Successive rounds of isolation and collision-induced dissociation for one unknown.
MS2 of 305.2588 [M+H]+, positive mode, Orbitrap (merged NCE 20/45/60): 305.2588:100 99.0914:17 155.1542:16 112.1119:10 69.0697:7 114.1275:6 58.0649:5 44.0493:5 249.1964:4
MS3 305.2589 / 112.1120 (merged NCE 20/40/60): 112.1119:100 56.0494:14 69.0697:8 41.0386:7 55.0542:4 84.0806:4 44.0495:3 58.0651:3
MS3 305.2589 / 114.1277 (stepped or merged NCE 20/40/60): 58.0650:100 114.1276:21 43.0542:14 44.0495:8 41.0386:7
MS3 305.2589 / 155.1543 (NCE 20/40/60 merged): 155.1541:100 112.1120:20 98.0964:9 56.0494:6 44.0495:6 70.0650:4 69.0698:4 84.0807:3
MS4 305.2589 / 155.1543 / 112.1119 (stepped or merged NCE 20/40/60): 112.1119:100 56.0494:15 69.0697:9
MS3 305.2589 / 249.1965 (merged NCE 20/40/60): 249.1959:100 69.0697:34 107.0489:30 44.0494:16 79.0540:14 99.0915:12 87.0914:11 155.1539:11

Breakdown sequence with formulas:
C19H33N2O+, minus C12H19NO gives C7H14N+
C19H33N2O+, minus C12H17NO gives C7H16N+
C19H33N2O+, minus C10H14O gives C9H19N2+, minus C2H5N gives C7H14N+
C19H33N2O+, minus C4H8 gives C15H25N2O+
{"formula": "C19H32N2O", "smiles": "N1(CCCCCOc2ccccc2C(C)(C)C)CCNCC1"}
